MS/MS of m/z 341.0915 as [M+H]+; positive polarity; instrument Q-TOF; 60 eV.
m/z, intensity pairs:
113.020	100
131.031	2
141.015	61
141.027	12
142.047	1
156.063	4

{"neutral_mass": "340.0835", "precursor_ion": "C16H13F4N2O2+", "fragments": "141.015 C7H3F2O+, 113.020 C6H3F2+", "formula": "C16H12F4N2O2", "rdbe": "10", "groups": "amide; benzene ring; aryl fluoride", "smiles": "CNC(=O)C(NC(=O)c1cc(F)cc(F)c1)c1ccc(F)c(F)c1"}
